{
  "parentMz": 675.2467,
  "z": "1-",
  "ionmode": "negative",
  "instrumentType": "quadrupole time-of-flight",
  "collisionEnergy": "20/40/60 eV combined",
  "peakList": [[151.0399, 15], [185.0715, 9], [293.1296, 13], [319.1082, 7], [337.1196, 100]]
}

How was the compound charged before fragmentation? [2M-H]-. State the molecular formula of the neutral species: C19H18N2O4. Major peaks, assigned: 337.1196 C19H17N2O4-; 319.1082 C19H15N2O3-; 293.1296 C18H17N2O2-; 185.0715 C11H9N2O-; 151.0399 C8H7O3-. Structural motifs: carboxylic acid; amide; benzene ring; pyridine. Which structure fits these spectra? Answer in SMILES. O=C(O)C1CC=CCC1C(=O)Nc1ccc(Oc2ccncc2)cc1.
